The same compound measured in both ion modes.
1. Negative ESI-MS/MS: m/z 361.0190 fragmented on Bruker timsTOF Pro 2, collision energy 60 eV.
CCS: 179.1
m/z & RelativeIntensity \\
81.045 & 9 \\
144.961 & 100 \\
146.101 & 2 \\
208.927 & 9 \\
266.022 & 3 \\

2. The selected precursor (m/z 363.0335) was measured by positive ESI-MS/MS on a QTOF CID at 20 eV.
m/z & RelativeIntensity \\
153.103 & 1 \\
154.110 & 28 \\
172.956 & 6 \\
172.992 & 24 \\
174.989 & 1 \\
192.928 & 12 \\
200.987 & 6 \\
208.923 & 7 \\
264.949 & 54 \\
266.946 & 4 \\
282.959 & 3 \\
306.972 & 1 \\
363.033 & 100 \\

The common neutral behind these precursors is 362.0263 from 361.0190 as [M-H]-; 362.0262 from 363.0335 as [M+H]+.
{"formula": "C14H16Cl2N2O3S", "fragments": "from the [M+H]+ precursor, 208.923 C6H3Cl2O2S+, 192.928 C6H3Cl2OS+, 154.110 C8H14N2O+", "smiles": "CC(c1nc(C(C)(C)C)no1)S(=O)(=O)c1ccc(Cl)c(Cl)c1"}
